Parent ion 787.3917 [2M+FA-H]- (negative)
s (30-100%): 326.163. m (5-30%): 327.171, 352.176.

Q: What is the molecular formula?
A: C19H25N5O3
Q: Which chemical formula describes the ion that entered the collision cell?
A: C39H51N10O8-
Q: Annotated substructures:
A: amide, alcohol, pyridine, piperidine
Q: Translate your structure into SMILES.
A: CC(O)C(NC(=O)C1CC1)c1nc(-c2ccnc(N3CCCCC3)c2)no1
Q: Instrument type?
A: Bruker timsTOF Pro 2
Q: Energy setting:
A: 40 eV
Q: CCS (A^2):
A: 264.4
